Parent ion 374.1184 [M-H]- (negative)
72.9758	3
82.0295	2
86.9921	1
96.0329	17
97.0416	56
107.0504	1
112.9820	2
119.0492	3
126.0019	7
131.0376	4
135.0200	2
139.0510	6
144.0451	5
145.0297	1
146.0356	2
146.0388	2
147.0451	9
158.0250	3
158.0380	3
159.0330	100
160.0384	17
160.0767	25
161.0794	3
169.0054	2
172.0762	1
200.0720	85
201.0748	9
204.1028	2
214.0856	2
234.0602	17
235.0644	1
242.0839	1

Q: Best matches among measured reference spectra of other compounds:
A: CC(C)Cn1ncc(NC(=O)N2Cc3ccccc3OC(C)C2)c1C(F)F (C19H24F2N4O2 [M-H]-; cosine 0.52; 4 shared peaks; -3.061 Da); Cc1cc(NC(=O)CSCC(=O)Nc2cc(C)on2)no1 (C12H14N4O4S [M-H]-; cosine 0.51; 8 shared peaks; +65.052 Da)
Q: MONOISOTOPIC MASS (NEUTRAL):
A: 375.1253
Q: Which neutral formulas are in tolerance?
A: C10H23ClFN7O3S (+0.3 ppm), C18H21N3O4S (+1.1 ppm), C13H24F3N3O2S2 (-1.4 ppm); 102 CHNOPSFCl formulas within 10 ppm
Q: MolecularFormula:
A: C18H21N3O4S
Q: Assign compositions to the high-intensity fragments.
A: 234.0602 C12H12NO2S-; 160.0767 C10H10NO-; 159.0330 C9H5NO2-; 147.0451 C9H7O2-; 139.0510 C6H7N2O2-; 126.0019 C5H4NOS-; 97.0416 C4H5N2O-; 96.0329 C4H4N2O-
Q: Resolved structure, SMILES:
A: C1CC1N(Cc1cccc(O)c1)C(=O)CSCC(=O)Nc1cc(C)on1
Q: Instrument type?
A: Bruker timsTOF Pro 2
Q: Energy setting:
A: 40 eV
Q: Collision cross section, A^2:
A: 179.7
